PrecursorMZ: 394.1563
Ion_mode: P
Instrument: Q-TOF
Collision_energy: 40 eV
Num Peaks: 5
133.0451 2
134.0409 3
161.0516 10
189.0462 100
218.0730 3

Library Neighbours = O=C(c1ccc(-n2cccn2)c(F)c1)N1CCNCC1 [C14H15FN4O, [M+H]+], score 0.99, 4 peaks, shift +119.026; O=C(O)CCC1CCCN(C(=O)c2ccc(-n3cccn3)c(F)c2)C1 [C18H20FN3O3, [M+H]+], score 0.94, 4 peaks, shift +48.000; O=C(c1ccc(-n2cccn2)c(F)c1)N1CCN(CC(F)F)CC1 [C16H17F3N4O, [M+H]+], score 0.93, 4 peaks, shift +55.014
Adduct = [M+H]+
Formula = C22H20FN3O3
Fragments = 189.0462 C10H6FN2O+; 161.0516 C9H6FN2+
Smiles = O=C(c1ccc(-n2cccn2)c(F)c1)N1CCC(C(=O)O)(c2ccccc2)CC1
